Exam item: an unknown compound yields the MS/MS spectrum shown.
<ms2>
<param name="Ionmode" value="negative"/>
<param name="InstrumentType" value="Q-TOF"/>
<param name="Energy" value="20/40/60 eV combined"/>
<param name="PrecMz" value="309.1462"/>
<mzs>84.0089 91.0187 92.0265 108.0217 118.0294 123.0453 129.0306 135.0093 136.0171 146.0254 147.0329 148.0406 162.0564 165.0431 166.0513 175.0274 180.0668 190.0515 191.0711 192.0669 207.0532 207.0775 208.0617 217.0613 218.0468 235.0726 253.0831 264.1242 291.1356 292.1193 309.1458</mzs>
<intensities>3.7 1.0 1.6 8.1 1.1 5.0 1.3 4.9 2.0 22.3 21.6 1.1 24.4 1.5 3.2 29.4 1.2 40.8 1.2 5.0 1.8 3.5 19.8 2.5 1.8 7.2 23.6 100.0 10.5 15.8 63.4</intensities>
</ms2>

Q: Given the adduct [M-H]-, what is the neutral mass? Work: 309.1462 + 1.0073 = 310.1535 Da.
Candidates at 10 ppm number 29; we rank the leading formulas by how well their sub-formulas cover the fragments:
C15H22N2O5 +1.9 ppm, 90%
C13H24F2N2O2S +2.6 ppm, 65%
C9H23N6O4P +5.3 ppm, 42%
C10H23ClN6O3 +4.7 ppm, 35%
C15H22N2O5 accounts for the largest share of fragment intensity and is selected (+1.9 ppm, RDBE 6).
What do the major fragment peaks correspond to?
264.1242 C14H18NO4-, loss of formamide (or NH3 + CO) (CH3NO)
253.0831 C11H13N2O5-, loss of butene (C4H8)
190.0515 C10H8NO3-, loss of C5H13NO2
162.0564 C9H8NO2-, loss of C6H13NO3
146.0254 C8H4NO2-, loss of C7H17NO3
We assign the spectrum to 2-hydroxy-3-{[4-methoxy-2-(2-methylpropoxy)phenyl]formamido}propanamide, formula C15H22N2O5, SMILES C(Oc1cc(OC)ccc1C(=O)NCC(O)C(N)=O)C(C)C.
Other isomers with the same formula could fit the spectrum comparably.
